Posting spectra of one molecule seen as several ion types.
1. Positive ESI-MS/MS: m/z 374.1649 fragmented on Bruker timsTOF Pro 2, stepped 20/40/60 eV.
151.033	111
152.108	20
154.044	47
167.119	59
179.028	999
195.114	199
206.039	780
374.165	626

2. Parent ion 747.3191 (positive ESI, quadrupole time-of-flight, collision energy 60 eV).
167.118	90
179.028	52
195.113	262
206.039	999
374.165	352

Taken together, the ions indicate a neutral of 373.1576 from 374.1649 as [M+H]+, 373.1559 from 747.3191 as [2M+H]+.
Provide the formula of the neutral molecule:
C18H23N5O2S
Which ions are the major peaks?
from the [M+H]+ precursor, 206.039 C9H8N3OS+, 195.114 C10H15N2O2+, 167.119 C9H15N2O+
Compound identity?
8-[1-(4-ethyl-1,3-thiazol-2-yl)-1H-pyrazole-4-carbonyl]-2-methyl-2,8-diazaspiro[4.5]decan-1-one
Give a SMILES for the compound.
CCc1csc(-n2cc(C(=O)N3CCC4(CCN(C)C4=O)CC3)cn2)n1
